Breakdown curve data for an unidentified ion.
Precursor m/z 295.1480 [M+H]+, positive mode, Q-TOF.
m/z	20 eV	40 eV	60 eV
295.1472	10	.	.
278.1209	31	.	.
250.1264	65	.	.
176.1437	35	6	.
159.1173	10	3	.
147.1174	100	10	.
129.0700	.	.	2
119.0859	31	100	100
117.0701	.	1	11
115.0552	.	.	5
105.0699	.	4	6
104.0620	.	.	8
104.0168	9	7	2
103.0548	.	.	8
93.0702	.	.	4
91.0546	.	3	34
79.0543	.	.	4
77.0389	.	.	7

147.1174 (C11H15+) rules the low-energy spectrum, and 119.0859 (C9H11+) rules the high-energy one.
Q: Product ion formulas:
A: 278.1209 C15H20NO2S+; 250.1264 C14H20NOS+; 176.1437 C12H18N+; 147.1174 C11H15+; 119.0859 C9H11+; 117.0701 C9H9+; 91.0546 C7H7+
Q: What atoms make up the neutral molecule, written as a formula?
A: C15H22N2O2S
Q: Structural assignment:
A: Cc1cc(C)cc(CC(C)NC(=O)CSCC(N)=O)c1
